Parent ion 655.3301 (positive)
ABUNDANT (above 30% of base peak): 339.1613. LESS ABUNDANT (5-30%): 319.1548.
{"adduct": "[2M+Na]+", "neutral_mass": "316.1711", "formula": "C14H22F2N4O2", "instrument": "Bruker timsTOF Pro 2", "collision_energy": "20/40/60 eV combined", "ccs": "252.0"}
